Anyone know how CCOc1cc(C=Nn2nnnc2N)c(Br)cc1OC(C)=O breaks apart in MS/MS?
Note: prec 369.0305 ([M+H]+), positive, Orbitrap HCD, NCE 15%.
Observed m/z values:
43.029 4
86.046 14
178.074 4
192.089 13
200.954 4
220.095 3
228.986 16
241.980 11
253.981 4
269.974 3
270.982 5
283.991 8
299.013 100
369.030 20
